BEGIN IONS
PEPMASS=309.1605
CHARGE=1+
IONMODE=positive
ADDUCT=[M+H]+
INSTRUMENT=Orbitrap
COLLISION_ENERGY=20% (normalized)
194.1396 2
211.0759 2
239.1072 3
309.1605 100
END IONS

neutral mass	308.1532
precursor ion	C12H21N8S+
formula	C12H20N8S
rdbe	7
groups	thioether
smiles	C(C)N(CC)c1nc(NCC)nc(-n2cnc(SC)n2)n1
name	N2,N2,N4-TRIETHYL-6-[3-(METHYLSULFANYL)-1H-1,2,4-TRIAZOL-1-YL]-1,3,5-TRIAZINE-2,4-DIAMINE
